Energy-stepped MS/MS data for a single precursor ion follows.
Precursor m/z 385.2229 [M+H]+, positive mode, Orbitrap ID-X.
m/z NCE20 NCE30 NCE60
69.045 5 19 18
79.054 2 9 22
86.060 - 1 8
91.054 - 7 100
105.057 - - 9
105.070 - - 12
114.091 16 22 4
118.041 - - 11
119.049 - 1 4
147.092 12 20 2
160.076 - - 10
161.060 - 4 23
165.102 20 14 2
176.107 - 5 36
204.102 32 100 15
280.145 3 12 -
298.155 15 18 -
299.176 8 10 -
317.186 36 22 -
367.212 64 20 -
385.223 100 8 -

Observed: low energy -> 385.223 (C21H29N4O3+) base peak; high energy -> 91.054 (C7H7+) base peak.
- Assigned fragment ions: 367.212 C21H27N4O2+, 317.186 C18H25N2O3+, 299.176 C18H23N2O2+, 298.155 C17H20N3O2+, 280.145 C17H18N3O+, 204.102 C12H14NO2+, 176.107 C11H14NO+, 165.102 C9H13N2O+
- Chemical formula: C21H28N4O3
- SMILES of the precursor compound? C(=O)(c1ccc(CNC2CC(Cn3cccn3)CC2O)cc1)N1CCOCC1
